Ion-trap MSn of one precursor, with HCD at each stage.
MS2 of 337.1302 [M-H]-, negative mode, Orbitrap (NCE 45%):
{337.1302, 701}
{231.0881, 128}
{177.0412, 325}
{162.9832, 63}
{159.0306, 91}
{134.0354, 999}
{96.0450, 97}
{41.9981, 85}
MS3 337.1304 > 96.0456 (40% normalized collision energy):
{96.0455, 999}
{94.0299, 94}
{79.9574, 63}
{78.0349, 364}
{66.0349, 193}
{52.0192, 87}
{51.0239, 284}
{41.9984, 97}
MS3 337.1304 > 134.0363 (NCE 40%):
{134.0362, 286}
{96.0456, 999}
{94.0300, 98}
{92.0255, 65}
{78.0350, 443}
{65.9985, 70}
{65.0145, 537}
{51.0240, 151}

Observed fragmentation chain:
C18H17N4O3- -(C13H11N3O2)-> C5H6NO-
C18H17N4O3- -(C12H13NO2)-> C6H4N3O-
So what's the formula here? C18H18N4O3
Compound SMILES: O=C(NCC1(C(O)c2ccccc2)CC1)c1c[nH]n2c(=O)ccnc12
